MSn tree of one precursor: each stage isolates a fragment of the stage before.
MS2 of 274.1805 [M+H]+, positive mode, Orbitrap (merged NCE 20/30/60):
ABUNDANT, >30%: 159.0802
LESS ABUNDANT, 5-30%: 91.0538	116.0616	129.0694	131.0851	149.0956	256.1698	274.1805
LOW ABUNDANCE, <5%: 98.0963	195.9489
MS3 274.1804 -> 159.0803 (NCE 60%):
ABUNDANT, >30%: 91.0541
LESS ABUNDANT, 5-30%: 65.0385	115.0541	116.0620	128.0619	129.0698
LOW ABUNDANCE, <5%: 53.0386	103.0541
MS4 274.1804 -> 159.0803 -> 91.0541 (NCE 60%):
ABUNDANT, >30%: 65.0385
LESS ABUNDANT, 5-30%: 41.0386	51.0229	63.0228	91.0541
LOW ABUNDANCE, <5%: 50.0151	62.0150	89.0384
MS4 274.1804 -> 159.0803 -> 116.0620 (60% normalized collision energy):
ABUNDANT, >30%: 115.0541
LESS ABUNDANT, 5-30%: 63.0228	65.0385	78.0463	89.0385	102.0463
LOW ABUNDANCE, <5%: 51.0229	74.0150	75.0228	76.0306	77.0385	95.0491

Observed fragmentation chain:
C17H24NO2+ -(C6H13NO)-> C11H11O+ -(C4H4O)-> C7H7+
C17H24NO2+ -(C6H13NO)-> C11H11O+ -(C2H3O)-> C9H8+
Molecular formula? C17H23NO2
Structure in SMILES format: CC1(O)CCCN(C(=O)c2ccc3c(c2)CCCC3)C1
